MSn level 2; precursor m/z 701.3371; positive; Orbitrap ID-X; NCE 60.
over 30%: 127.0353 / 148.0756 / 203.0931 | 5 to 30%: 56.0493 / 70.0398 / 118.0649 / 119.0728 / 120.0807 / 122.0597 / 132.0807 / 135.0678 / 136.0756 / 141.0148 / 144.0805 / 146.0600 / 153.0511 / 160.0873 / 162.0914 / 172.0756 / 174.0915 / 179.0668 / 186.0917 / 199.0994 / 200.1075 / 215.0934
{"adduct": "[M+H]+", "neutral_mass": "700.3297", "precursor_ion": "C37H43F2N8O4+", "fragments": "203.0931 C10H11N4O+; 174.0915 C11H12NO+; 148.0756 C9H10NO+; 146.0600 C9H8NO+; 127.0353 C7H5F2+; 120.0807 C8H10N+; 118.0649 C8H8N+; 70.0398 C2H4N3+", "formula": "C37H42F2N8O4", "rdbe": "20", "class": "Piperazines", "groups": "alcohol; aniline nitrogen; benzene ring; piperazine; aryl fluoride", "name": "Posaconazole", "smiles": "c1cc(N2CCN(c3ccc(OCC4COC(Cn5cncn5)(c5ccc(F)cc5F)C4)cc3)CC2)ccc1-n1cnn(C(CC)C(C)O)c1=O"}
